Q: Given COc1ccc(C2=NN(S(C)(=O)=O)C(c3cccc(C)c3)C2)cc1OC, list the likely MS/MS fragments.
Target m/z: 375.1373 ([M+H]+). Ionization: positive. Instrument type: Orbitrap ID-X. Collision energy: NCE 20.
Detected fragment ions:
133.089 3 C9H11N+
164.071 2 C9H10NO2+
179.094 10 C10H13NO2+
205.097 6 C11H13N2O2+
295.144 20 C18H19N2O2+
296.152 100 C18H20N2O2+
375.137 18 C19H23N2O4S+
